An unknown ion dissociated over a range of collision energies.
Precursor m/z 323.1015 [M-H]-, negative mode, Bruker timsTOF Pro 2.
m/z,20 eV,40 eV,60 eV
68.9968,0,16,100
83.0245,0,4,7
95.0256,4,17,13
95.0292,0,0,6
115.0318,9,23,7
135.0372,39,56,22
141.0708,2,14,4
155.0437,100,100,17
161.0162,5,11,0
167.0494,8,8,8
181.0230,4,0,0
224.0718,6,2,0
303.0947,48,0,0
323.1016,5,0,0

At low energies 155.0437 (C4H6F3N2O-) dominates the spectrum; 68.9968 (CF3-) does so at high energies.
Q: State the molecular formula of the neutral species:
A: C16H15F3N2O2
Q: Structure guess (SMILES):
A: FC(F)(F)CNC(=O)CNC(=O)Cc1ccc2ccccc2c1
Q: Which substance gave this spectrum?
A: 2-[2-(naphthalen-2-yl)acetamido]-N-(2,2,2-trifluoroethyl)acetamide
